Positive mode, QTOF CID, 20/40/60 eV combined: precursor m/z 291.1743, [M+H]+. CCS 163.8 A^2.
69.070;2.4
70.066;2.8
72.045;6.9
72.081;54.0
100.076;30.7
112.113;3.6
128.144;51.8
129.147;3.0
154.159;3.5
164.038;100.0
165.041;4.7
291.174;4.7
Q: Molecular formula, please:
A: C13H26N2O3S
Q: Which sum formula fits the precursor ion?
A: C13H27N2O3S+
Q: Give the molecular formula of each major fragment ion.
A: 164.038 C5H10NO3S+, 128.144 C8H18N+, 112.113 C7H14N+, 100.076 C5H10NO+, 72.081 C4H10N+, 72.045 C3H6NO+
Q: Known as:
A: N,N-dimethyl-2-[(2,3,5-trimethylpiperidin-1-yl)sulfonyl]propanamide
Q: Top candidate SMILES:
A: CC1CC(C)C(C)N(S(=O)(=O)C(C)C(=O)N(C)C)C1
